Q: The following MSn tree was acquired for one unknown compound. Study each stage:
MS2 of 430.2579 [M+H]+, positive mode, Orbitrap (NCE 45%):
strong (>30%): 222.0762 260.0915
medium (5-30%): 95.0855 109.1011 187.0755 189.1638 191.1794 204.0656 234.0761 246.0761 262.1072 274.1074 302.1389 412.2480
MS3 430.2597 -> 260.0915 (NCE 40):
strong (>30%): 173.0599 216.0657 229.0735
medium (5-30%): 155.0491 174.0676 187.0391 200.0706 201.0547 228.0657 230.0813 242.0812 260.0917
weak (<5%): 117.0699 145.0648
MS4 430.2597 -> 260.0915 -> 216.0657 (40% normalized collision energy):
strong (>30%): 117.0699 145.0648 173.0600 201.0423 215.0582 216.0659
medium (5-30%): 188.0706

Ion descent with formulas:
C25H36NO5+ -(C11H22O)-> C14H14NO4+ -(C2H4O)-> C12H10NO3+
Q: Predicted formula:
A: C25H35NO5
Q: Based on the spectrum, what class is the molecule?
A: Isoindoles and derivatives / Isoindolines
Q: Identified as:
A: Stachybotramide
Q: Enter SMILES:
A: CC1CCC2C(C)(C)C(O)CCC2(C)C12Cc1c(O)cc3c(c1O2)CN(CCO)C3=O
Q: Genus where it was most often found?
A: Stachybotrys
